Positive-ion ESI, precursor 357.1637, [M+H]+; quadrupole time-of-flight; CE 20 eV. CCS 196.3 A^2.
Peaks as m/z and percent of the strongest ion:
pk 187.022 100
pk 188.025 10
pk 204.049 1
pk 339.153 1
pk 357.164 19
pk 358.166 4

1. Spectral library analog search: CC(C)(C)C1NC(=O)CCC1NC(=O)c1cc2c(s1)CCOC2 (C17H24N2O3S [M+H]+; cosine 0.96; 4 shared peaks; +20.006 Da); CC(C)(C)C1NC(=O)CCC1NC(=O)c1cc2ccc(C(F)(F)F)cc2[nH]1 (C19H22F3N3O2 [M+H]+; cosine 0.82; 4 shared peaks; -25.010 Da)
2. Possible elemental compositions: C20H24N2O2S (+1.6 ppm), C11H25ClN6O5 (-3.0 ppm), C14H26F2N2O4S (-4.8 ppm), C9H22ClFN10O2 (-10.0 ppm); 72 CHNOPSFCl formulas within 10 ppm
3. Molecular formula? C20H24N2O2S
4. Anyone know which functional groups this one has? amide, lactam, benzene ring, thiophene
5. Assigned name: N-[(2S,3R)-2-tert-butyl-6-oxopiperidin-3-yl]-5-phenylthiophene-2-carboxamide
6. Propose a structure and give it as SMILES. CC(C)(C)C1NC(=O)CCC1NC(=O)c1ccc(-c2ccccc2)s1
